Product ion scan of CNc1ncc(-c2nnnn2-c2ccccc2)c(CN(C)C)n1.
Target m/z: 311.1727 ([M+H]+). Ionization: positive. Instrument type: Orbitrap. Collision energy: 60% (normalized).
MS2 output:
over 30% at m/z 223.085; 196.074; 170.071.
5 to 30% at m/z 238.109; 209.082; 184.087; 183.079; 182.071; 180.055; 156.068; 155.060; 92.049.
